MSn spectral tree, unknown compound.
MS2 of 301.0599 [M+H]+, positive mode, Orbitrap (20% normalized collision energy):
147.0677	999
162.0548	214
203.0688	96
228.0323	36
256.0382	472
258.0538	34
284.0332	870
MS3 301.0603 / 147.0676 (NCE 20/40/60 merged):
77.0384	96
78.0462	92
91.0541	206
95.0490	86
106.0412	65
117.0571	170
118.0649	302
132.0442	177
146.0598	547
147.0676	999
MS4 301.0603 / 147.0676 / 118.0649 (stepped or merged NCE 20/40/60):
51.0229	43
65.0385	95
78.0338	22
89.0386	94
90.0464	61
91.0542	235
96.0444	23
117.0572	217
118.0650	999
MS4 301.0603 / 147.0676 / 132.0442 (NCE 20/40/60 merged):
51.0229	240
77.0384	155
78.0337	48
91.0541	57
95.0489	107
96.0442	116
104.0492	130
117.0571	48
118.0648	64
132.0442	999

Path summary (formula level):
C10H13N4O5S+, minus CH4N3O4S gives C9H9NO+, minus CHO gives C8H8N+
C10H13N4O5S+, minus CH4N3O4S gives C9H9NO+, minus CH3 gives C8H6NO+
{"formula": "C10H12N4O5S", "name": "Carbazochrome sulfonic acid", "smiles": "CN1c2cc(O)c(N=NC(N)=O)cc2CC1S(=O)(=O)O"}
